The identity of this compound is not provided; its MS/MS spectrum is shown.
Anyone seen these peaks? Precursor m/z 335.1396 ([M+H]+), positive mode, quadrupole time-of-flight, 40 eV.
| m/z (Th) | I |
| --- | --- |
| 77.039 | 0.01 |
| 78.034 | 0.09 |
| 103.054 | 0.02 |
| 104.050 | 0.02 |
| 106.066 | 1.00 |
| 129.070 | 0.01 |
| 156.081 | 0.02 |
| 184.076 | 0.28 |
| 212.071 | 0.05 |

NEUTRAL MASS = 334.1317
FORMULA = C20H18N2O3
SMILES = CC(OC(=O)c1nc(-c2ccccc2)oc1C1CC1)c1ccccn1
